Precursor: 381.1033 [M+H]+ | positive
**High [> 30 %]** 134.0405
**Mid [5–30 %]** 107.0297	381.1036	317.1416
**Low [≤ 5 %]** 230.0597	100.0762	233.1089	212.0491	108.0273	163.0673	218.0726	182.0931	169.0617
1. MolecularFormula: C16H17FN4O4S
2. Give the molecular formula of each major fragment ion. 134.0405 C8H5FN+; 107.0297 C7H4F+
3. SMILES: Cc1noc(C2CN(S(=O)(=O)Cc3ccc(F)cc3C#N)CC(C)O2)n1
4. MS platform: Bruker timsTOF Pro 2
5. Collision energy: stepped 20/40/60 eV
6. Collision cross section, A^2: 178.9
